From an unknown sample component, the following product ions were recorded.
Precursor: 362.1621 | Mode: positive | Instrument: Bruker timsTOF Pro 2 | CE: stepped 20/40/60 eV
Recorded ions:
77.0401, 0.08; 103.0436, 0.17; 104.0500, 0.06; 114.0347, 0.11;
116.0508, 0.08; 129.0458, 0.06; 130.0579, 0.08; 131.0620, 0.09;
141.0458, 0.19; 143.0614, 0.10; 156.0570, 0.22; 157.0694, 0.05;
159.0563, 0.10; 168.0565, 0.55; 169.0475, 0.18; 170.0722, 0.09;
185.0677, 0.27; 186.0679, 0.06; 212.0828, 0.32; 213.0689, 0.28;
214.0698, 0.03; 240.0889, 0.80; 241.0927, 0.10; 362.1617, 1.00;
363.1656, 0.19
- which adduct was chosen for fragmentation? [M+H]+
- Anyone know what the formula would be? C20H19N5O2
- SMILES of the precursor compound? Cc1cccc(C)c1OCCn1cnc2c(nnn2-c2ccccc2)c1=O
